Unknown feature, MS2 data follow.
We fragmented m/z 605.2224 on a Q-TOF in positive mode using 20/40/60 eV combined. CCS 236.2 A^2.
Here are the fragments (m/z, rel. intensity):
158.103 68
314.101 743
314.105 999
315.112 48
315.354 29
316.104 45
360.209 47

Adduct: [2M+Na]+
Formula: C13H17N5OS
Smiles: Cc1cc(C(=O)N2CCN(Cc3cscn3)CC2)[nH]n1
